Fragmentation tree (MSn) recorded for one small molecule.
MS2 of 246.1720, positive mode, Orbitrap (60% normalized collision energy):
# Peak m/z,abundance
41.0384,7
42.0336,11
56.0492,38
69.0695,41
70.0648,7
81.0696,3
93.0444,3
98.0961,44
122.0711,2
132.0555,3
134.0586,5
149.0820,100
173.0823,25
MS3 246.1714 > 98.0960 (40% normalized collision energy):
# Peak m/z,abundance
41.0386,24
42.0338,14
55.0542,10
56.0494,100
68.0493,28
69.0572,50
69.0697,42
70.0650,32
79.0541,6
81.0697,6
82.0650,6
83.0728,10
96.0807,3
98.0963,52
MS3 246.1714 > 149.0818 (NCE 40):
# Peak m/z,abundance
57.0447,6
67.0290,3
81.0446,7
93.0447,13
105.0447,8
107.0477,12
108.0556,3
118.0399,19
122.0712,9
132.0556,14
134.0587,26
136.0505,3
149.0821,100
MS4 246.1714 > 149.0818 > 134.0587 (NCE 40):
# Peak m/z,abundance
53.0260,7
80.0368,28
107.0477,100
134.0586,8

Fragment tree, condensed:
C13H20N5+ -(C7H8N4)-> C6H12N+
C13H20N5+ -(C6H11N)-> C7H9N4+ -(CH3)-> C6H6N4+
Ion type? [M+H]+
Formula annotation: C13H19N5
Please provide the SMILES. CC1CCNCC1N(C)c1ncnc2[nH]ccc12
